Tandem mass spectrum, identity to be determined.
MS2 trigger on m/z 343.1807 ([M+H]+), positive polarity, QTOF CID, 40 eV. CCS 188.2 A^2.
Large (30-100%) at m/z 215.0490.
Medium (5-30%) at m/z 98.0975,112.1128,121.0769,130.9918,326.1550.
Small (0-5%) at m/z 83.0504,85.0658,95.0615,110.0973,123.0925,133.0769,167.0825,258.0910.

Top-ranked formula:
C15H26N4O3S
Groups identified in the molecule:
primary amine, sulfonamide, piperidine, pyrazole
What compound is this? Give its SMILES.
CC1CCCN(S(=O)(=O)c2cnn(C3CCOCC3)c2)C1CN
